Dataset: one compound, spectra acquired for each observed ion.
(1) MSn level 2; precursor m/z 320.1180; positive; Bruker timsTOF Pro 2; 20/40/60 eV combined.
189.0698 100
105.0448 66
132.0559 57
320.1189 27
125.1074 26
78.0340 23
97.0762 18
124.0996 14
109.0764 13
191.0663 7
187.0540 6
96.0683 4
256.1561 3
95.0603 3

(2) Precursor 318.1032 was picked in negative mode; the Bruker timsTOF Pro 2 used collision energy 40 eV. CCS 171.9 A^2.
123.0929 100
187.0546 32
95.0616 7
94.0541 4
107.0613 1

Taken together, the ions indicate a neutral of 319.1107 from 320.1180 as [M+H]+; 319.1105 from 318.1032 as [M-H]-.
Question: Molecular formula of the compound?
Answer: C14H17N5O2S
Question: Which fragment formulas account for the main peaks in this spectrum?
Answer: from the [M+H]+ precursor, 189.0698 C7H13N2O2S+, 132.0559 C7H6N3+, 125.1074 C7H13N2+, 105.0448 C6H5N2+, 78.0340 C5H4N+
Question: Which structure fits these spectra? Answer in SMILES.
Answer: CCn1nc(C)c(S(=O)(=O)Nc2cnn3ccccc23)c1C
